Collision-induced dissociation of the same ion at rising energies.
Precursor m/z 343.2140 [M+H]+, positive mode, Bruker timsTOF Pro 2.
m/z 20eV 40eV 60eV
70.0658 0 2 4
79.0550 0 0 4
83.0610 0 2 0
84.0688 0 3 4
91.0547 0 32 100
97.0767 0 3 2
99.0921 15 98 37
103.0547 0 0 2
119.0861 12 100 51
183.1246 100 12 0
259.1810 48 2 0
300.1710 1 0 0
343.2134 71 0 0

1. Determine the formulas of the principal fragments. 259.1810 C16H23N2O+; 183.1246 C8H15N4O+; 119.0861 C9H11+; 99.0921 C5H11N2+
2. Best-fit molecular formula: C19H26N4O2
3. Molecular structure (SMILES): Cc1nc(CN2CCN(C(=O)CC(C)(C)c3ccccc3)CC2)no1
